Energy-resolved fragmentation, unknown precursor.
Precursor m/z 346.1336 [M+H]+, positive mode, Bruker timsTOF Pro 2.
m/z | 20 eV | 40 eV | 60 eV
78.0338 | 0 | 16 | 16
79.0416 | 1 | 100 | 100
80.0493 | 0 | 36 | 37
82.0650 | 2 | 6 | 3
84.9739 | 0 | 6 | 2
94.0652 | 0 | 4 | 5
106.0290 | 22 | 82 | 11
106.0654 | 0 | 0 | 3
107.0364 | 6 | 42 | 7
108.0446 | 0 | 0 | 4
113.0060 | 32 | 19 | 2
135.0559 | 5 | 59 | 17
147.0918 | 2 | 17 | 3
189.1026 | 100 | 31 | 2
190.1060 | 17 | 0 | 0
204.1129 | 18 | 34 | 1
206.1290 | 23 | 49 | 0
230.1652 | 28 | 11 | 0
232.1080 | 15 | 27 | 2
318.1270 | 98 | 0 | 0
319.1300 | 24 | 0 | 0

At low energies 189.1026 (C11H13N2O+) dominates the spectrum; 79.0416 (C5H5N+) does so at high energies.
Question: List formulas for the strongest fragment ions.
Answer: 232.1080 C12H14N3O2+; 206.1290 C11H16N3O+; 204.1129 C11H14N3O+; 189.1026 C11H13N2O+; 147.0918 C9H11N2+; 135.0559 C7H7N2O+; 106.0290 C6H4NO+; 80.0493 C5H6N+
Question: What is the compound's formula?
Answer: C16H19N5O2S
Question: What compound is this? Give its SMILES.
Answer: C(=O)(NC1CCN(C(=O)c2ccncc2)CC1)c1snnc1CC
